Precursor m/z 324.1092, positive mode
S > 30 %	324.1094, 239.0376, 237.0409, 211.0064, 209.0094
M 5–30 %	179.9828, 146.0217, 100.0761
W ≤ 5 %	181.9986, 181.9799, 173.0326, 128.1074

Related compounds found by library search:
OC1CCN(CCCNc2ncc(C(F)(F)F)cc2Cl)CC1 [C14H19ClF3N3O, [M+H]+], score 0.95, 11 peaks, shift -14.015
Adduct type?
[M+H]+
Which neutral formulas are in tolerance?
C13H17ClF3N3O (+2.2 ppm), C13H14FN5O4 (-3.3 ppm), C13H20ClF2N3S (-4.7 ppm), C11H21F4NOS2 (+5.7 ppm), C16H13F4N3 (-8.2 ppm); 53 CHNOPSFCl formulas within 10 ppm
Molecular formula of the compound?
C13H17ClF3N3O
Which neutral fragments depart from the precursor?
C4H9NO (morpholine) to 237.0409
What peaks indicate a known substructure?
100.0761 = methylene-morpholinium
What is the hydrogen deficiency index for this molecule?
5
Deduced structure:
FC(F)(F)c1cnc(NCCCN2CCOCC2)c(Cl)c1
Which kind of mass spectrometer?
Bruker timsTOF Pro 2
Which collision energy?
20/40/60 eV combined
Collision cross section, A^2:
166.8
